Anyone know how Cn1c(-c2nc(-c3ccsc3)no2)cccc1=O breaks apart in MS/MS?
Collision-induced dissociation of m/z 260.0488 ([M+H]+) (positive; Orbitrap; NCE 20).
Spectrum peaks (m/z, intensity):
136.0391 100
260.0487 90 [C12H10N3O2S+]
108.0442 38 [C6H6NO+]
109.0520 6 [C6H7NO+]
